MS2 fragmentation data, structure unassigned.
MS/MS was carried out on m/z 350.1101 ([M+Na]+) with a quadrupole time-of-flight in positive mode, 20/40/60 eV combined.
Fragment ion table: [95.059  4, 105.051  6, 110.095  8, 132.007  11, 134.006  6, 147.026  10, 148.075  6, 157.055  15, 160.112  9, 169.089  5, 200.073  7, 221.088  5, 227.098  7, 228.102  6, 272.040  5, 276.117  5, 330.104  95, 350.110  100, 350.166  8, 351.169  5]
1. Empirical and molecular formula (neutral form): C15H16F3N3O2
2. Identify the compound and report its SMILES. CCCNc1ccc(C(F)(F)F)cc1NC(=O)Cc1ccon1
3. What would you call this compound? 2-(1,2-oxazol-3-yl)-N-[2-(propylamino)-5-(trifluoromethyl)phenyl]acetamide
